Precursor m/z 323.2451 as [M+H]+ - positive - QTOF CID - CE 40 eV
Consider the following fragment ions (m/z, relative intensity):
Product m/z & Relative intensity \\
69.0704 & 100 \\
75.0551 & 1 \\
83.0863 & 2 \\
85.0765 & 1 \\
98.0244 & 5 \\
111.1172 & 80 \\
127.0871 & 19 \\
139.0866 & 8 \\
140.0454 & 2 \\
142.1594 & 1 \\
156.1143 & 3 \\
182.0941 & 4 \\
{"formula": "C17H30N4O2", "smiles": "CC(C)c1noc(CCNC(=O)N(C)C(C)C2CCCCC2)n1"}
